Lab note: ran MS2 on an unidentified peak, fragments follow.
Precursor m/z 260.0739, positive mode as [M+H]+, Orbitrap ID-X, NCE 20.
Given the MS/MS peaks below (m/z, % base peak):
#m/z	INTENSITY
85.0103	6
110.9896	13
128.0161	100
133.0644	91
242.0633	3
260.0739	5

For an [M+H]+ ion, the uncharged species has mass 260.0739 - 1.0073 = 259.0666 Da.
Formula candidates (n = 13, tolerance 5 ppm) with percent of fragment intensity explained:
C14H13NO2S -0.3 ppm, 100%
C11H14FNO3S -4.7 ppm, 98%
C9H13F4NOS +4.7 ppm, 50%
Going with C14H13NO2S here - most fragments fit it, -0.3 ppm off, RDBE 9.
Explaining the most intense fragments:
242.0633 C14H12NOS+, loss of water (H2O)
133.0644 C9H9O+, loss of C5H5NOS
128.0161 C5H6NOS+, loss of C9H8O
110.9896 C5H3OS+, loss of C9H11NO
85.0103 C4H5S+, loss of C10H9NO2
Observed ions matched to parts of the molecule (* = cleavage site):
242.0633 *C1Cc2ccccc2C1NC(=O)c1ccsc1
133.0644 *C1c2ccccc2CC1O
128.0161 *NC(=O)c1ccsc1
110.9896 *C(=O)c1ccsc1
The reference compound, C1(NC(=O)c2ccsc2)c2ccccc2CC1O, has the formula C14H13NO2S.
